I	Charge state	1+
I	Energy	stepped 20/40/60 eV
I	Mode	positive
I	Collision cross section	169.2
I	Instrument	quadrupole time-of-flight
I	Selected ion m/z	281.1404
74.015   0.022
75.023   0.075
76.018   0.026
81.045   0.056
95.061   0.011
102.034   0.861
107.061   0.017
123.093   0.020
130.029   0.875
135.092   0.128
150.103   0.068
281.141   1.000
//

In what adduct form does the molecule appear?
[M+H]+
MolecularFormula:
C16H16N4O
Any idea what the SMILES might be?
C1CC(c2ccn[nH]2)CN(C(=O)c2cccc(C#N)c2)C1
